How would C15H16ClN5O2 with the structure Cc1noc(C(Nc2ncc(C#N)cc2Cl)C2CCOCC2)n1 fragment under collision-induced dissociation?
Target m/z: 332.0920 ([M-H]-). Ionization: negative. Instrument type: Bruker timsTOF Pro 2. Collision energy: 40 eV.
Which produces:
103.0306 : 9 = C6H3N2- | 116.0250 : 37 = C6H2N3- | 136.9906 : 25 = C6H2ClN2- | 143.0377 : 4 | 152.0014 : 39 = C6H3ClN3- | 155.0614 : 8
176.9964 : 19 | 197.0823 : 16 | 197.0891 : 4 | 207.0649 : 10 | 209.0462 : 40 = C11H5N4O- | 218.0491 : 46 = C11H9ClN3-
225.0779 : 100 = C12H9N4O- | 228.0787 : 12 | 248.0599 : 91 = C12H11ClN3O- | 248.0767 : 12
Collision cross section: 180.2
